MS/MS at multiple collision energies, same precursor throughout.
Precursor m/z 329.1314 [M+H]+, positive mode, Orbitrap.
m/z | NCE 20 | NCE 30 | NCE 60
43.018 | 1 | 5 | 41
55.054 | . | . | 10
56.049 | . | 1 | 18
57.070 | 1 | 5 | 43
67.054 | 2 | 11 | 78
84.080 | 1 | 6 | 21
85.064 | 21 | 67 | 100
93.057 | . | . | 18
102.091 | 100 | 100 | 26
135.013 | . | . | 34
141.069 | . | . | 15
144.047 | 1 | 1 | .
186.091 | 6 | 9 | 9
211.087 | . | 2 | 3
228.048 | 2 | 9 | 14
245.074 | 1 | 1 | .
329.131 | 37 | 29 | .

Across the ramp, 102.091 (C5H12NO+) is the base peak at the low end and 85.064 (C5H9O+) at the high end.
Write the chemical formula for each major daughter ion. 228.048 C13H10NOS+; 135.013 C7H5NS+; 102.091 C5H12NO+; 93.057 C6H7N+; 85.064 C5H9O+; 84.080 C5H10N+; 67.054 C5H7+; 57.070 C4H9+. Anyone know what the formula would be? C18H20N2O2S. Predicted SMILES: S=C(NCC1CCCO1)Nc1ccc(Oc2ccccc2)cc1.
